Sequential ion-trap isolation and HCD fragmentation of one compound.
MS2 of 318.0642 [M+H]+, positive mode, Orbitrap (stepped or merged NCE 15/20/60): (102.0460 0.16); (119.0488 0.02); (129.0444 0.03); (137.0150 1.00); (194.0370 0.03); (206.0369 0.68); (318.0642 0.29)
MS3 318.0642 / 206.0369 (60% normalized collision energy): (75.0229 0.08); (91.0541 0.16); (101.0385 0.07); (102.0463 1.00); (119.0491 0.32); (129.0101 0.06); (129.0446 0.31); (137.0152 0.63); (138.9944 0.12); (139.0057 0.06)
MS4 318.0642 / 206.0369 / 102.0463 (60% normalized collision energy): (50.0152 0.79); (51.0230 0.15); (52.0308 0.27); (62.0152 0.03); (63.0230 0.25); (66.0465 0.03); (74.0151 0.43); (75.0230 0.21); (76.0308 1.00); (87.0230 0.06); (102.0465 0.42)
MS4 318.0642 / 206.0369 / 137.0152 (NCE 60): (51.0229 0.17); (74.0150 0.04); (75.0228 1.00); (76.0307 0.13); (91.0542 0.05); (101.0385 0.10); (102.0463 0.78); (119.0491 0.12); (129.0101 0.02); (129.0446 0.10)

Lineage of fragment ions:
C15H13ClN3O3+, minus C4H4N2O2 gives C11H9ClNO+
FORMULA	C15H12ClN3O3
SMILES	Cc1nc(CNC(=O)c2cnco2)oc1-c1ccc(Cl)cc1
